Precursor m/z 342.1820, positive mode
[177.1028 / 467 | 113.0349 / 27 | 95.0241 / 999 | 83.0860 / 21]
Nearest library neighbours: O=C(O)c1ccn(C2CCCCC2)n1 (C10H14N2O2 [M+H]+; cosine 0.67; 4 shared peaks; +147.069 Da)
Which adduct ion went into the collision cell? [M+H]+
Candidate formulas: C12H29ClN5O2P (0.0 ppm), C19H23N3O3 (+2.3 ppm), C9H24FN9O2S (-3.1 ppm), C15H29ClFNO4 (-6.4 ppm), C14H29F2N3S2 (-7.0 ppm); 41 CHNOPSFCl formulas within 10 ppm
Formula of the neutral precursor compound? C19H23N3O3
Product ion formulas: 177.1028 C10H13N2O+; 95.0241 C4H3N2O+
Canonical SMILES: O=C(NCC(C(=O)O)c1ccccc1)c1cnn(C2CCCCC2)c1
Which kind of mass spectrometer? Bruker timsTOF Pro 2
Energy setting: 40 eV
Collision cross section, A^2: 188.1
